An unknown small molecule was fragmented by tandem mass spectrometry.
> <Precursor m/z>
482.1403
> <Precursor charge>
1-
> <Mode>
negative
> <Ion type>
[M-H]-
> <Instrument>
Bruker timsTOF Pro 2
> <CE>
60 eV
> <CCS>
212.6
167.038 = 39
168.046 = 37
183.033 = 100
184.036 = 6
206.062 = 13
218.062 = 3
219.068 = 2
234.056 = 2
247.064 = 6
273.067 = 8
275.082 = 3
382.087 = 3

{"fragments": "382.087 C19H16N3O4S-, 168.046 C11H6NO-", "formula": "C24H25N3O6S", "rdbe": "14", "smiles": "CC(C)(C)OC(=O)NCCOc1cccc(NS(=O)(=O)c2ccc3c4c(cccc24)C(=O)N3)c1"}
